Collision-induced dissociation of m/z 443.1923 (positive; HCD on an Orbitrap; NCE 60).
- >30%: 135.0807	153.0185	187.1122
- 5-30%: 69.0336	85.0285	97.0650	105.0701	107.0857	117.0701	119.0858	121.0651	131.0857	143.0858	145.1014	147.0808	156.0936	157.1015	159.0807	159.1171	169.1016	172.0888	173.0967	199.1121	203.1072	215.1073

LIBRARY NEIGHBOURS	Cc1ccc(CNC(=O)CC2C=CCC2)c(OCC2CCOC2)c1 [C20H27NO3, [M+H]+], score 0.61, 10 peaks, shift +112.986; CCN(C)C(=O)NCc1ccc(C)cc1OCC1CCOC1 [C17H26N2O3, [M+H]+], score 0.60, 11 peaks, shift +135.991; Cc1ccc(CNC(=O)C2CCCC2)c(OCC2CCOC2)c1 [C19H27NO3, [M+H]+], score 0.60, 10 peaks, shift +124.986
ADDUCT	[M+H]+
FORMULA	C21H30O10
FRAGMENTS	187.1122 C13H15O+, 173.0967 C12H13O+, 172.0888 C12H12O+, 159.1171 C12H15+, 159.0807 C11H11O+, 135.0807 C9H11O+, 119.0858 C9H11+, 69.0336 C4H5O+
RDBE	7
CLASS	Prenol lipids / Sesquiterpenoids
NP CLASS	Terpenoids; Apocarotenoids
SMILES	CC(C=CC1(O)C(C)=CC(=O)CC1(C)COC1OC(CO)C(O)C(O)C1O)=CC(=O)O
